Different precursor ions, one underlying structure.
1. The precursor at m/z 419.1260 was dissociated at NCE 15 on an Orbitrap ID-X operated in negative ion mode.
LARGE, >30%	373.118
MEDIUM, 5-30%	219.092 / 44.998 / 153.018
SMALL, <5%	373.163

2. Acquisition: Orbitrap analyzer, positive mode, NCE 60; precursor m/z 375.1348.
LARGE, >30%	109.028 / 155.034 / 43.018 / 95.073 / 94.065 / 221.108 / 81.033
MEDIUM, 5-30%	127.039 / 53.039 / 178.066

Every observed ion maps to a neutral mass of 374.1278 from 419.1260 as [M+HCOO]-, 374.1275 from 375.1348 as [M+H]+.
Q: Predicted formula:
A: C19H19FN2O5
Q: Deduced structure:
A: O=c1cc(CO)oc(CN2CCC(c3noc4cc(F)ccc34)CC2)c1O
